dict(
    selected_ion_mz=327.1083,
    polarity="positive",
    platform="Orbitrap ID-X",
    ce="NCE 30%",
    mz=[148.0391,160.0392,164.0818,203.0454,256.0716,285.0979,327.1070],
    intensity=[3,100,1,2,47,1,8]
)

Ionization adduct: [M+H]+. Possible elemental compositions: C14H16F2N4OS (-0.8 ppm), C16H14N4O4 (-1.5 ppm), C11H23ClN4OS2 (+2.6 ppm), C10H19ClF4N2O3 (-3.1 ppm), C10H23N4O2PS2 (+3.1 ppm); 33 CHNOPSFCl formulas within 5 ppm. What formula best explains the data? C16H14N4O4. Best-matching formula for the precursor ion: C16H15N4O4+. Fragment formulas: 256.0716 C13H10N3O3+, 160.0392 C9H6NO2+, 148.0391 C8H6NO2+. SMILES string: CC(=O)N1CC(c2nc(CN3C(=O)c4ccccc4C3=O)no2)C1.
